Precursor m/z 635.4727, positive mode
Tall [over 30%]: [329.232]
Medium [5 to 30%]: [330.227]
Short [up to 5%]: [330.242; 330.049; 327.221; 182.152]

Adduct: [2M+Na]+
Formula: C17H30N4O
Smiles: CCCn1c(C)nnc1CN1CCCC1C1CCCCC1O
Instrument: Bruker timsTOF Pro 2
Collision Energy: 40 eV
Ccs: 256.2
